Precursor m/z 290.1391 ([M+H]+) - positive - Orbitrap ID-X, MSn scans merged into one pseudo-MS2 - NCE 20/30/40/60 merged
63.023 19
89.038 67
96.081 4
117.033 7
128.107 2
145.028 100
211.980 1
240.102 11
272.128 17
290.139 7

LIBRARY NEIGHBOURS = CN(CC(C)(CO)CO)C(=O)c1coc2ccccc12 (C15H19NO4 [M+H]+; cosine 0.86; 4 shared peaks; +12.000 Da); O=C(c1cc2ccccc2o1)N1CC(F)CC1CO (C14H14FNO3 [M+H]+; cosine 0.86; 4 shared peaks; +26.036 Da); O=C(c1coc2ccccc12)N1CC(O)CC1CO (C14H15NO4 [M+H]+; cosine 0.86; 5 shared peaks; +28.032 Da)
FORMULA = C16H19NO4
FRAGMENTS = 272.128 C16H18NO3+, 145.028 C9H5O2+, 89.038 C7H5+
GROUPS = amide; alcohol; methoxy; benzene ring; piperidine; furan
SMILES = COCC1(O)CCN(C(=O)c2coc3ccccc23)CC1
